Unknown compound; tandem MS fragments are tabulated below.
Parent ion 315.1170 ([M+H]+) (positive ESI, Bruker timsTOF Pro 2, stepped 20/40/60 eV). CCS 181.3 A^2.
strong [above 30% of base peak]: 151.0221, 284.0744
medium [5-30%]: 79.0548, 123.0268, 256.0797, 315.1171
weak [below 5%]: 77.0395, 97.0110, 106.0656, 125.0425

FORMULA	C17H18N2O2S
SMILES	c1c(C(=O)Nc2ccc(CC(=O)NC)cc2)sc2c1CCC2
